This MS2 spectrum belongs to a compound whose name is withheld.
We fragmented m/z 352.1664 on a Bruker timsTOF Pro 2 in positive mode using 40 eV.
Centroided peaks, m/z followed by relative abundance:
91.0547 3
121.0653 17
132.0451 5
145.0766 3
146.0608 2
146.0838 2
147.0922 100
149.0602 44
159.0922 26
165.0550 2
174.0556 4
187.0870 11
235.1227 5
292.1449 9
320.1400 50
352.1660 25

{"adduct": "[M+H]+", "formula": "C20H21N3O3", "smiles": "COC(=O)c1ccc(CNC(=O)Cn2cnc3cc(C)c(C)cc32)cc1"}
